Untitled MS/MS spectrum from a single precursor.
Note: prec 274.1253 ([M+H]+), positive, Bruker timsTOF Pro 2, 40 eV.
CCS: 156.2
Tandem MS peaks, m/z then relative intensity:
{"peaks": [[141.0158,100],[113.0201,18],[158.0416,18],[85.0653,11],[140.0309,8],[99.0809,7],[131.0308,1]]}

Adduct [M+H]+ -> M = 274.1253 - 1.0073 = 273.1180 Da
The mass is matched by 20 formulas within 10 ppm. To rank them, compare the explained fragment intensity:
C13H17F2NO3 +1.4 ppm, 100%
C8H15N7O4 -1.9 ppm, 100%
C9H16FN7S +3.0 ppm, 83%
C8H15N7O4 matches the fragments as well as C13H17F2NO3; still, the formula is C13H17F2NO3 (+1.4 ppm, RDBE 5).
Proposed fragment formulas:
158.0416 C7H6F2NO+, loss of C6H12O2
141.0158 C7H3F2O+, loss of C6H15NO2
140.0309 C7H4F2N+, loss of C6H14O3
113.0201 C6H3F2+, loss of C7H15NO3
99.0809 C6H11O+, loss of C7H7F2NO2
85.0653 C5H9O+, loss of C8H9F2NO2
Confirmed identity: 3,4-difluoro-N-(4-hydroxy-1-methoxy-2-methylbutan-2-yl)benzamide, C13H17F2NO3, COCC(C)(CCO)NC(=O)c1ccc(F)c(F)c1
